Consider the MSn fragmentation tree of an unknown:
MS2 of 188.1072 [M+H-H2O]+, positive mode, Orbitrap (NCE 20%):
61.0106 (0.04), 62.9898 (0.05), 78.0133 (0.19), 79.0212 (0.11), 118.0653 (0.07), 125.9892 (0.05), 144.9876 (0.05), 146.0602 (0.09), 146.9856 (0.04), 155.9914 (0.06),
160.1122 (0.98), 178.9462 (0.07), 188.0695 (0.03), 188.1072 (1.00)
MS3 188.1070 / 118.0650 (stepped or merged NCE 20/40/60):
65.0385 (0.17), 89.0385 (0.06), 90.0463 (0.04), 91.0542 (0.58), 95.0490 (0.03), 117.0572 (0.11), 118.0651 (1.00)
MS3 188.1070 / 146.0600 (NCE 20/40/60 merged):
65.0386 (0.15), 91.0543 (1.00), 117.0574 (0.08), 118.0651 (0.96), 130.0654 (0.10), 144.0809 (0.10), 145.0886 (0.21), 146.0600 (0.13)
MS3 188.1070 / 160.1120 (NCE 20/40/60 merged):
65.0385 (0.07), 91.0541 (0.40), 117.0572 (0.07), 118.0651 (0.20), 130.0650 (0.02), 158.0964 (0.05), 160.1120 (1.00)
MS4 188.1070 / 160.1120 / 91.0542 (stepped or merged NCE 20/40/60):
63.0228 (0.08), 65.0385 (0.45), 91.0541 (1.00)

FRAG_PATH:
C12H14NO+, minus C4H6O gives C8H8N+
C12H14NO+, minus C3H6 gives C9H8NO+
C12H14NO+, minus CO gives C11H14N+, minus C4H7N gives C7H7+
FORMULA	C12H15NO2
SMILES	O=C(O)Cc1ccccc1N1CCCC1
